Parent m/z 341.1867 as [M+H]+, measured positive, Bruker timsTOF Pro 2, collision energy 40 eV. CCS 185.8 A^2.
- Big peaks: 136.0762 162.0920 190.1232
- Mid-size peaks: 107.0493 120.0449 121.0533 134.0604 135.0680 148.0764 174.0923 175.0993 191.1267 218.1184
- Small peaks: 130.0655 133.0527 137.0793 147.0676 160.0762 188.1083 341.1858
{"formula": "C20H24N2O3", "smiles": "COc1ccccc1N1CCC(NC(=O)Cc2ccc(O)cc2)CC1"}
